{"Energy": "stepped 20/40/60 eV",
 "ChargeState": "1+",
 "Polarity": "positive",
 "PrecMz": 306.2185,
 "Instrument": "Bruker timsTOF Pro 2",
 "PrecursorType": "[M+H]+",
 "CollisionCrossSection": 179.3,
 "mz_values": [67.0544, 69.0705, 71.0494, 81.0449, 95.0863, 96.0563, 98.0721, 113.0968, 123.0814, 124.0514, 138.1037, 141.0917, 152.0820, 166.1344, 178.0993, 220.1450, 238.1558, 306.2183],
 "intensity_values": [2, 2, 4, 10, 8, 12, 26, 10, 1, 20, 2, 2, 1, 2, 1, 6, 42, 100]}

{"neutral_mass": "305.2103", "precursor_ion": "C17H28N3O2+", "formula": "C17H27N3O2", "rdbe": "6", "groups": "amide; pyrazole", "smiles": "CCC1OCCCC1C(=O)Nc1cnn(C2CCCC2)c1C"}
